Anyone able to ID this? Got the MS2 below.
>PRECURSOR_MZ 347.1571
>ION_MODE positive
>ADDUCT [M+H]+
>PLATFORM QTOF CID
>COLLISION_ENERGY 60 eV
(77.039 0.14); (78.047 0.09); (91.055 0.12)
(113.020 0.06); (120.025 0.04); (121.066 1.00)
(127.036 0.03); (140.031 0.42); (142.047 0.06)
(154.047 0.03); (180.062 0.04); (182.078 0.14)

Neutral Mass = 346.1493
Precursor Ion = C19H21F2N2O2+
Fragments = 182.078 C10H10F2N+, 180.062 C10H8F2N+, 142.047 C7H6F2N+, 140.031 C7H4F2N+, 127.036 C7H5F2+, 113.020 C6H3F2+, 78.047 C6H6+, 77.039 C6H5+
Diagnostic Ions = 77.039 = phenyl
Formula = C19H20F2N2O2
Rdbe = 10
Groups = amide, methoxy, aniline nitrogen, benzene ring, pyrrolidine, aryl fluoride
Smiles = COc1ccc(CC(=O)NC2CCN(c3ccc(F)cc3F)C2)cc1
